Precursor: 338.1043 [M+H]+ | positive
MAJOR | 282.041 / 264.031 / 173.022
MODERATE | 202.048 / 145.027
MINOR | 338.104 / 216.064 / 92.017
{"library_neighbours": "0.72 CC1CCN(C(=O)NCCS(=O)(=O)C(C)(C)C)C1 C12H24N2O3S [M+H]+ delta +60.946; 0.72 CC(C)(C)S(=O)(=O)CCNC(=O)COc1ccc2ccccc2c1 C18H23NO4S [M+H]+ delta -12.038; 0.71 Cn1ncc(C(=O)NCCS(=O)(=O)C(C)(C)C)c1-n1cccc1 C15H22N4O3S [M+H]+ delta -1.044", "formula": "C14H18F3NO3S", "fragments": "282.041 C10H11F3NO3S+, 264.031 C10H9F3NO2S+, 202.048 C9H7F3NO+, 145.027 C7H4F3+, 92.017 C2H6NOS+", "neutral_losses": "C4H8 (butene) to 282.041", "smiles": "CC(C)(C)S(=O)(=O)CCNC(=O)c1cccc(C(F)(F)F)c1", "instrument": "Bruker timsTOF Pro 2", "collision_energy": "20/40/60 eV combined", "ccs": "175.2"}
